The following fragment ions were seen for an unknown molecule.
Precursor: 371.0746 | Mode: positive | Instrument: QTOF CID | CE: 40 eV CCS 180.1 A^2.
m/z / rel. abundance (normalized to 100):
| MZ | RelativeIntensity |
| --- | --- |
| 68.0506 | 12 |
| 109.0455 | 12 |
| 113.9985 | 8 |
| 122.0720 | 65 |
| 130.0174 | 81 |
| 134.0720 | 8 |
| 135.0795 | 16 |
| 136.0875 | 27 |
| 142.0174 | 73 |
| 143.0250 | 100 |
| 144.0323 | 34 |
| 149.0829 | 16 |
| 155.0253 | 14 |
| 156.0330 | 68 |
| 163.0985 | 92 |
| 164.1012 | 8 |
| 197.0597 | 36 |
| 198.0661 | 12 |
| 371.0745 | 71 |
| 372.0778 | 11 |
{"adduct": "[M+H]+", "formula": "C15H16ClFN4O2S", "groups": "sulfonamide; benzene ring; piperazine; pyrimidine; aryl fluoride; aryl chloride", "smiles": "Cc1ccc(S(=O)(=O)N2CCN(c3ncncc3Cl)CC2)cc1F", "name": "5-chloro-4-[4-(3-fluoro-4-methylbenzenesulfonyl)piperazin-1-yl]pyrimidine"}
